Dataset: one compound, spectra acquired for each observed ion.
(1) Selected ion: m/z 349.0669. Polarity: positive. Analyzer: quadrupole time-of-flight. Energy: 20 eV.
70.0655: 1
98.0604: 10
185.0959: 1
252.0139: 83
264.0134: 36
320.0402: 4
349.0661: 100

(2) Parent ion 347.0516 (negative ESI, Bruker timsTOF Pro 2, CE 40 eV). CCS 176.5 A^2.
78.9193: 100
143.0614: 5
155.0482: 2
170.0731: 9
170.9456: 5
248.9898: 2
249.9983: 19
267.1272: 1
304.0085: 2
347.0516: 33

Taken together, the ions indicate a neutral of 348.0596 from 349.0669 as [M+H]+, 348.0589 from 347.0516 as [M-H]-.
FORMULA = C15H17BrN4O
FRAGMENTS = from the [M-H]- precursor, 249.9983 C10H9BrN3-, 170.0731 C10H8N3-, 78.9193 Br-
SMILES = Cc1cc(NC(=O)C2CCNC2)n(-c2cccc(Br)c2)n1
